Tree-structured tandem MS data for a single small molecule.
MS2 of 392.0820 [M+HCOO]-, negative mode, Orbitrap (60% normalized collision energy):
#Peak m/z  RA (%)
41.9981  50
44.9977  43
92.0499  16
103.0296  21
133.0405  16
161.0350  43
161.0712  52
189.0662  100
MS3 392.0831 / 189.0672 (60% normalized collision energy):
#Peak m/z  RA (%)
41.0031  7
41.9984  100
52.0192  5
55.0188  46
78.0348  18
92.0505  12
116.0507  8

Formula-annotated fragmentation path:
C18H16ClFN3O4-, minus C8H7ClFNO2 gives C10H9N2O2-
Neutral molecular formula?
C17H15ClFN3O2
Assigned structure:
O=C(NCc1cccnc1)C1CC(=O)N(c2ccc(Cl)c(F)c2)C1
Identity:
EiM08-09420
